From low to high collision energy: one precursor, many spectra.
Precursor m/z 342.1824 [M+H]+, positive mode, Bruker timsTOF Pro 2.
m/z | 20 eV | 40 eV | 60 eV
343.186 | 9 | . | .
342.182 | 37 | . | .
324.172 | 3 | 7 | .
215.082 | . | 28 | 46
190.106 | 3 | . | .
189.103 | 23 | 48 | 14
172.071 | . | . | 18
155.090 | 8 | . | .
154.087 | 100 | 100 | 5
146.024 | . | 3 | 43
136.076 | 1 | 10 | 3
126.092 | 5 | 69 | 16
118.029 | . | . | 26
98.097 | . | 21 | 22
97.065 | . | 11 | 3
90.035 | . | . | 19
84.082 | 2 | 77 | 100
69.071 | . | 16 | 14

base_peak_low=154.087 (C8H12NO2+); base_peak_high=84.082 (C5H10N+)
Which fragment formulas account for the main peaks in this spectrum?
215.082 C12H11N2O2+, 189.103 C11H13N2O+, 154.087 C8H12NO2+, 136.076 C8H10NO+, 126.092 C7H12NO+, 118.029 C7H4NO+, 98.097 C6H12N+, 97.065 C6H9O+
Predicted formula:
C19H23N3O3
Structural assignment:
Cc1nc(-c2cccc(NC(=O)C3CCCCN(C)C3=O)c2)oc1C
